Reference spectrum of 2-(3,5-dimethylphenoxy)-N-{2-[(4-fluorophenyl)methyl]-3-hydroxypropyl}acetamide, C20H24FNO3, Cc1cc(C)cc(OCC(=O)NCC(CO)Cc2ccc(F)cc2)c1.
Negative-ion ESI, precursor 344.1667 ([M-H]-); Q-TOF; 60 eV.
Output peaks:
<peaks>
* 106.042=5.7
* 120.083=60.1
* 121.066=100.0
</peaks>
CCS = 184.7
